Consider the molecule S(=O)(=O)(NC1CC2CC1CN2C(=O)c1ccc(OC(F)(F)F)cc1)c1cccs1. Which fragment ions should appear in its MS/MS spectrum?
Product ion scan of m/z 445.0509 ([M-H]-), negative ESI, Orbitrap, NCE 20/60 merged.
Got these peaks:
peak 63.962 21
peak 80.050 19
peak 82.995 35
peak 146.957 35
peak 161.968 27
peak 204.027 21
peak 228.015 16
peak 445.051 100
